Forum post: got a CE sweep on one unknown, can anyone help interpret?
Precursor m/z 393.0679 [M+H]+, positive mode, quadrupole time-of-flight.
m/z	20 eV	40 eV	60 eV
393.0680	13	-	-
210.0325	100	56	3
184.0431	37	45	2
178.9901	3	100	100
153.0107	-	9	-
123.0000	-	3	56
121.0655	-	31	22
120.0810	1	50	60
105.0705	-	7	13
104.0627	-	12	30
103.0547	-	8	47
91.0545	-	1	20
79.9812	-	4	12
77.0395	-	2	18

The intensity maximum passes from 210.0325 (C10H9ClNO2+) at low energy to 178.9901 (C9H4ClO2+) at high energy.
1. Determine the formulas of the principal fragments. 210.0325 C10H9ClNO2+; 184.0431 C8H10NO2S+; 178.9901 C9H4ClO2+; 123.0000 C7H4Cl+; 105.0705 C8H9+; 104.0627 C8H8+; 103.0547 C8H7+; 91.0545 C7H7+
2. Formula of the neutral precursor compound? C18H17ClN2O4S
3. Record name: 5-chloro-N-methyl-N-[1-(4-sulfamoylphenyl)ethyl]-1-benzofuran-2-carboxamide
4. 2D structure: CC(c1ccc(S(N)(=O)=O)cc1)N(C)C(=O)c1cc2cc(Cl)ccc2o1
